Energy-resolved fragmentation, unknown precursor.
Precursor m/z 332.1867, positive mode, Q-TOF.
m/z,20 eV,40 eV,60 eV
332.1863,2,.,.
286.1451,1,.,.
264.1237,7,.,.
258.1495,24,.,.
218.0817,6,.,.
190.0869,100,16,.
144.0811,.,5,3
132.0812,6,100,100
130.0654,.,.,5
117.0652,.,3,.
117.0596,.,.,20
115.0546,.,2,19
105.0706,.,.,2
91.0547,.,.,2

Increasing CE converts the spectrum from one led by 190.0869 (C11H12NO2+) to one led by 132.0812 (C9H10N+).
Adduct	[M+H]+
Fragments	258.1495 C16H20NO2+; 190.0869 C11H12NO2+; 132.0812 C9H10N+; 117.0596 C8H7N+; 115.0546 C9H7+
Formula	C19H25NO4
Name	ethyl 2-[2-(cyclopentyloxy)acetamido]-2,3-dihydro-1H-indene-2-carboxylate
Smiles	CCOC(=O)C1(NC(=O)COC2CCCC2)Cc2ccccc2C1
